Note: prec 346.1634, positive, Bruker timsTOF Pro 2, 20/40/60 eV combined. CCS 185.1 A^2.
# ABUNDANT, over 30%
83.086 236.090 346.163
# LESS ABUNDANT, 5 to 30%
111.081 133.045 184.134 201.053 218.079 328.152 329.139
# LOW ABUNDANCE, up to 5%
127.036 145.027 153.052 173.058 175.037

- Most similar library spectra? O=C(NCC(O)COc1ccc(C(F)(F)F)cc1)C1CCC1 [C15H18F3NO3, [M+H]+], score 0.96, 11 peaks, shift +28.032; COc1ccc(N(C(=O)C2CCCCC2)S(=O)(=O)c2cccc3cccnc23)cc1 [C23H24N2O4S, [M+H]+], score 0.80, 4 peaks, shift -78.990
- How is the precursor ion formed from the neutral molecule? [M+H]+
- Uncharged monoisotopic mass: 345.1552
- Formulas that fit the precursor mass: C13H24N5O4P (-1.4 ppm), C17H22F3NO3 (+2.7 ppm), C15H27N3O2S2 (+4.8 ppm), C14H26F3NO3S (-7.0 ppm); 53 CHNOPSFCl formulas within 10 ppm
- What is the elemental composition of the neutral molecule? C17H22F3NO3
- Determine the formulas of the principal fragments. 236.090 C10H13F3NO2+; 218.079 C10H11F3NO+; 184.134 C10H18NO2+; 111.081 C7H11O+; 83.086 C6H11+
- Predicted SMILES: C1CCC(C(=O)NCC(O)COc2ccc(C(F)(F)F)cc2)CC1
- Identity: N-{2-hydroxy-3-[4-(trifluoromethyl)phenoxy]propyl}cyclohexanecarboxamide
